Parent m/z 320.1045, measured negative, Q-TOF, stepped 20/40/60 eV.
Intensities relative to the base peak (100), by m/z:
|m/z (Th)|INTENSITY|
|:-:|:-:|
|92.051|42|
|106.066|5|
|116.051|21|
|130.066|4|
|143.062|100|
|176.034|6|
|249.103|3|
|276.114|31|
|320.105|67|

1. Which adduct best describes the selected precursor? [M-H]-
2. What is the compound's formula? C18H15N3O3
3. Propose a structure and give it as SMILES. c1nn(-c2ccccc2)cc1C(=O)Nc1cc(C(=O)O)ccc1C
4. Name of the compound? 4-methyl-3-(1-phenyl-1H-pyrazole-4-amido)benzoic acid
